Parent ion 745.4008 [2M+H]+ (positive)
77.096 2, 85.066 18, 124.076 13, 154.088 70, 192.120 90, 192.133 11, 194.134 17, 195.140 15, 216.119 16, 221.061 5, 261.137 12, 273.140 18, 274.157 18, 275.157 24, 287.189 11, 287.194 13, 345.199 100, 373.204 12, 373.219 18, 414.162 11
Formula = C20H25FN4O2
Rdbe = 10
Name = 4-[(4-fluorophenyl)methyl]-1-{1-[(3-methyloxetan-3-yl)methyl]-1H-1,2,3-triazole-4-carbonyl}piperidine
Smiles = c1cc(F)ccc1CC1CCN(C(=O)c2cn(CC3(C)COC3)nn2)CC1
Instrument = Bruker timsTOF Pro 2
Collision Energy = 60 eV
Ccs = 272.1
